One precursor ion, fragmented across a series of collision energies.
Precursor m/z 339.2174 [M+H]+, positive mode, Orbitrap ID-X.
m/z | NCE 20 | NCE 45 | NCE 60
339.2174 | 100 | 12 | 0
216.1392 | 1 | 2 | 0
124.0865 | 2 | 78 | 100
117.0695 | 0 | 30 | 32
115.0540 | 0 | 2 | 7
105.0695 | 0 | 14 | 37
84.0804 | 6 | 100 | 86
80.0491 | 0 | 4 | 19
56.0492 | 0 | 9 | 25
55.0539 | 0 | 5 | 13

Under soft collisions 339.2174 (C20H27N4O+) leads; under hard collisions 124.0865 (C6H10N3+) leads.
FRAGMENTS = 124.0865 C6H10N3+, 117.0695 C9H9+, 105.0695 C8H9+, 84.0804 C5H10N+, 80.0491 C5H6N+, 56.0492 C3H6N+, 55.0539 C4H7+
FORMULA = C20H26N4O
SMILES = C1(N(C)c2cc(C)ncn2)CCN(C(=O)CCc2ccccc2)CC1
